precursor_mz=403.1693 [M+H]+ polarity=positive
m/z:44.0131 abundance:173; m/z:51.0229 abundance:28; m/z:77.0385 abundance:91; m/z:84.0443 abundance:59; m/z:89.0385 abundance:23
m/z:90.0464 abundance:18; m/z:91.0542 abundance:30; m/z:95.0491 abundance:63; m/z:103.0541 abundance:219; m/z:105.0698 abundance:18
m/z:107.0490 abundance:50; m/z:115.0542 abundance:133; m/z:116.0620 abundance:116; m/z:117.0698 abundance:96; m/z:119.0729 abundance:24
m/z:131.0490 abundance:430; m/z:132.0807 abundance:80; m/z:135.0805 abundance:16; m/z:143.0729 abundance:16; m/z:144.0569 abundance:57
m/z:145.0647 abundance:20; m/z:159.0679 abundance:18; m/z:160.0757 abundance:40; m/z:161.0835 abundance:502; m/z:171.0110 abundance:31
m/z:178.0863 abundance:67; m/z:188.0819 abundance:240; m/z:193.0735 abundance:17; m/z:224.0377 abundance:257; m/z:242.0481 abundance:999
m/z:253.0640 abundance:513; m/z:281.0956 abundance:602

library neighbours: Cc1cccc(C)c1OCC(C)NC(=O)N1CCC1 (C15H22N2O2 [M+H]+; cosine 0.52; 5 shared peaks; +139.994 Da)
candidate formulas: C20H24FN4O2P (-0.2 ppm), C21H24ClFN4O (-0.6 ppm), C21H26N2O4S (+1.7 ppm), C18H24F6O3 (-2.3 ppm), C13H30N4O6S2 (+3.3 ppm); 66 CHNOPSFCl formulas within 5 ppm
formula: C21H26N2O4S
precursor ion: C21H27N2O4S+
fragments: 281.0956 C13H17N2O3S+; 253.0640 C11H13N2O3S+; 224.0377 C10H10NO3S+; 161.0835 C10H11NO+; 131.0490 C9H7O+
smiles: CCc1ccc(OCCCNS(=O)(=O)c2ccc(C3CNC(=O)C3)cc2)cc1
instrument: Orbitrap ID-X, MSn scans merged into one pseudo-MS2
collision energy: merged NCE 20/30/40/60
